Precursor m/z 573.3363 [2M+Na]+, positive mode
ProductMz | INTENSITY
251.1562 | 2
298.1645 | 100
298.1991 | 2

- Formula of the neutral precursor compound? C14H21N5O
- Which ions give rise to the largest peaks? 298.1645 C14H21N5NaO+
- Hydrogen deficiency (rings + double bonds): 7
- Instrument: Bruker timsTOF Pro 2
- Which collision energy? 20 eV
